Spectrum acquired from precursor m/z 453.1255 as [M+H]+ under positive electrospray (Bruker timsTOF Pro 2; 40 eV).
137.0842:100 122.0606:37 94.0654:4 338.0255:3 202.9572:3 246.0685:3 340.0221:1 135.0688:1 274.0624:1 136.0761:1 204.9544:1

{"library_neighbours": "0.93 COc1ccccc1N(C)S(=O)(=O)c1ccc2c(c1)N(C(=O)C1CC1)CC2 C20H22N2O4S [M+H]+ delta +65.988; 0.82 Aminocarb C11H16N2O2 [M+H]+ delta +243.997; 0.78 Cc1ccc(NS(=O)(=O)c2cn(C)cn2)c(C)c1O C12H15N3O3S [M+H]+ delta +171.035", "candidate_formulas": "C21H25ClN2O5S (+2.1 ppm), C25H22F2N2S2 (-2.3 ppm), C12H22ClN10O5P (-4.1 ppm), C17H26F5O4PS (-6.0 ppm); 329 CHNOPSFCl formulas within 10 ppm", "formula": "C21H25ClN2O5S", "smiles": "C1CCN(C(=O)c2cc(S(=O)(=O)N(C)c3ccccc3OC)ccc2Cl)CC1CO"}
